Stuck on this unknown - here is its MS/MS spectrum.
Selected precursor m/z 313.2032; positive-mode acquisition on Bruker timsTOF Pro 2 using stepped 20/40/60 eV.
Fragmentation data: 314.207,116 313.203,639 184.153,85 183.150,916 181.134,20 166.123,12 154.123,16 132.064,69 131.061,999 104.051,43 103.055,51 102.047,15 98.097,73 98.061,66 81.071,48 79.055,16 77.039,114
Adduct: [M+H]+
Formula: C18H24N4O
Groups: lactam; tertiary amine; benzene ring; piperidine; pyrazole
Smiles: c1(CN2CCCCC2CN2CCCC2=O)ccc2cn[nH]c2c1
